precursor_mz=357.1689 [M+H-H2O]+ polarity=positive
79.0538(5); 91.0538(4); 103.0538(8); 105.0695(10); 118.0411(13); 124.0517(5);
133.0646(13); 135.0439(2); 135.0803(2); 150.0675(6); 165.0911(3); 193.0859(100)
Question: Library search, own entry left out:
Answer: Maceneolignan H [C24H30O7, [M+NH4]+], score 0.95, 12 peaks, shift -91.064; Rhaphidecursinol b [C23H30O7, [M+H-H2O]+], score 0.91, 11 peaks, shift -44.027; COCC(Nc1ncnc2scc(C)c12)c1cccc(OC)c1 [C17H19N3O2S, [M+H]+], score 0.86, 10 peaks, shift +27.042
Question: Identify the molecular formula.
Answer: C21H26O6
Question: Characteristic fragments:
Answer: 91.0538 = benzyl/tropylium
Question: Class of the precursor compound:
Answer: Lignans, neolignans and related compounds
Question: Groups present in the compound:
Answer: phenol; alcohol; methoxy; benzene ring
Question: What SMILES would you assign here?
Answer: c1c(CC=C)cc(OC)c(OC(C)C(O)c2ccc(O)c(OC)c2)c1OC
Question: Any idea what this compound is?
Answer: Myrislignan
Question: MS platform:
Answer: Orbitrap ID-X
Question: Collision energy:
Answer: merged NCE 15/20/60
